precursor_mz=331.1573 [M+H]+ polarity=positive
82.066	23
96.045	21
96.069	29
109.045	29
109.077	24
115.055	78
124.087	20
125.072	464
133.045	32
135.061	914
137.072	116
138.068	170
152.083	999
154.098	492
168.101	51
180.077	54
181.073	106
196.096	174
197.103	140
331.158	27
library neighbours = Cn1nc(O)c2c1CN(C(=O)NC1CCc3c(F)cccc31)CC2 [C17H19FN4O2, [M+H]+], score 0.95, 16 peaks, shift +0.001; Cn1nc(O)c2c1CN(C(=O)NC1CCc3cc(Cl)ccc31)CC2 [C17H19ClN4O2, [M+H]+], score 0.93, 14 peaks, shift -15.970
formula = C17H19FN4O2
smiles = Cn1nc(O)c2c1CN(C(=O)NC1CCc3cc(F)ccc31)CC2
instrument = Bruker timsTOF Pro 2
collision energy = 40 eV
ccs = 179.0
